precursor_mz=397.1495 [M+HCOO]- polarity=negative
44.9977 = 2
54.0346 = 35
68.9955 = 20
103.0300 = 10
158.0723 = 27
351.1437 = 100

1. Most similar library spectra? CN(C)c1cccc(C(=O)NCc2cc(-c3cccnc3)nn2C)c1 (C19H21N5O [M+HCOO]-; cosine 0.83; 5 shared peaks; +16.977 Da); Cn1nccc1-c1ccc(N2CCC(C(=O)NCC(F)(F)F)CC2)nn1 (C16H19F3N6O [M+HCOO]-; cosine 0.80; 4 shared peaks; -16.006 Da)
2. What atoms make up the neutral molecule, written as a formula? C17H19F3N4O
3. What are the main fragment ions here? 351.1437 C17H18F3N4O-, 158.0723 C9H8N3-, 68.9955 CF3-
4. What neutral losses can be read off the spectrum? CH2O2 (formic acid from the adduct) to 351.1437
5. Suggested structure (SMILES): C(=O)(NC1(C(F)(F)F)CCCCC1)c1cc(-c2cccnc2)nn1C
6. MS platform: Orbitrap ID-X, MSn scans merged into one pseudo-MS2
7. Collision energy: stepped or merged NCE 15/20/40/60
